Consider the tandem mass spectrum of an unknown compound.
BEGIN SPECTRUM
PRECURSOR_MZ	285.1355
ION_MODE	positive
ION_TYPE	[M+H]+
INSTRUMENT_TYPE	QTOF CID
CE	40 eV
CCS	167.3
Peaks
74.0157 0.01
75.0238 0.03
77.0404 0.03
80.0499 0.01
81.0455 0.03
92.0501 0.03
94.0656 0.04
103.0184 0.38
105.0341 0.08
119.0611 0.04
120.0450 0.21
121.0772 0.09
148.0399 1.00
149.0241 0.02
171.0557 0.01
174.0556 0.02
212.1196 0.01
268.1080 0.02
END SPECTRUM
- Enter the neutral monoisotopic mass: 284.1273
- Any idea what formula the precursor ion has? C15H17N4O2+
- Assigned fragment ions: 148.0399 C8H6NO2+; 121.0772 C7H9N2+; 120.0450 C7H6NO+; 119.0611 C7H7N2+; 105.0341 C7H5O+; 103.0184 C7H3O+; 94.0656 C6H8N+; 77.0404 C6H5+
- Ion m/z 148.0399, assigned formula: C8H6NO2+
- Neutral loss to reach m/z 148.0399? C7H11N3
- Notable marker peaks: 105.0341 = benzoyl; 77.0404 = phenyl
- Which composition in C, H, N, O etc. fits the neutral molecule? C15H16N4O2
- From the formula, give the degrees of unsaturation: 10
- Detected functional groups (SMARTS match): amide, benzene ring, pyrrolidine, pyrazole
- Deduced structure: NC(=O)c1ccc(C(=O)N2CCCC2c2cn[nH]c2)cc1
